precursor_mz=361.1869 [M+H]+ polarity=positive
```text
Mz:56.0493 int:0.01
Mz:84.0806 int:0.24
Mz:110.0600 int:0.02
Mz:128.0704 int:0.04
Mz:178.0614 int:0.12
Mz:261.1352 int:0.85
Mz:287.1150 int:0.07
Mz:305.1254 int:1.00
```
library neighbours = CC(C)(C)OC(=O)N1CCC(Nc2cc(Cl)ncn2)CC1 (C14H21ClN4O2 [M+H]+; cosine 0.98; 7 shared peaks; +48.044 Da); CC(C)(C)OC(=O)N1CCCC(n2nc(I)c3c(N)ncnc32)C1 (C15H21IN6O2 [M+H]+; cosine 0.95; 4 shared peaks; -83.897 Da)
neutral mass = 360.1798
candidate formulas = C18H24N4O4 (-0.4 ppm), C11H30ClN6O3P (-2.6 ppm), C12H30Cl2N6O2 (-3.1 ppm), C21H23F3N2 (-4.7 ppm); 32 CHNOPSFCl formulas within 5 ppm
formula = C18H24N4O4
diagnostic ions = 84.0806 = tetrahydropyridinium (piperidine type)
rdbe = 9
smiles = CC(C)(C)OC(=O)N1CCC(OCc2nc(-c3ccncc3)no2)CC1
instrument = Orbitrap ID-X
collision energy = 20% (normalized)
